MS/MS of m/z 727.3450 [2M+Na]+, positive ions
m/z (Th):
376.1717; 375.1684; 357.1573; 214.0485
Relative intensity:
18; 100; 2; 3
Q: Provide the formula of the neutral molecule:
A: C21H24N2O3
Q: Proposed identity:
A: N-benzyl-N-(2-hydroxy-2-methylpropyl)-2-(2-oxo-2,3-dihydro-1H-indol-3-yl)acetamide
Q: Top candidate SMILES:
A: CC(C)(O)CN(Cc1ccccc1)C(=O)CC1C(=O)Nc2ccccc21
Q: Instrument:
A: Bruker timsTOF Pro 2
Q: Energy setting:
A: 60 eV
Q: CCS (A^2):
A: 269.4
